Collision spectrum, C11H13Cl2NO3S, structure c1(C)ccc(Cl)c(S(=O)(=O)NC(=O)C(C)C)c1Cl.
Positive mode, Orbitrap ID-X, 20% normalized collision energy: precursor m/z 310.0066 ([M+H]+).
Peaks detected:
S [above 30% of base peak]: [239.9646 [C7H8Cl2NO2S+], 222.9383 [C7H5Cl2O2S+], 79.0209, 71.0488 [C4H7O+], 43.0541 [C3H7+]]
M [5-30%]: [310.0045, 173.9879, 41.0384 [C3H5+]]
